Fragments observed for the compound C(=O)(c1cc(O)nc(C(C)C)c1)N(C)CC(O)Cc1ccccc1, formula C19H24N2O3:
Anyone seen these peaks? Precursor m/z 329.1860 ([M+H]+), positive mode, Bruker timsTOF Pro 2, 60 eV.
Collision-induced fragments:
{"Mz": [91.055, 137.084, 77.039, 115.055, 93.071, 166.087, 117.071, 122.061, 93.058, 108.082, 136.076, 167.095],
 "abundance": [100, 94, 45, 34, 25, 23, 22, 18, 17, 17, 17, 15]}
CCS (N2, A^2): 177.9
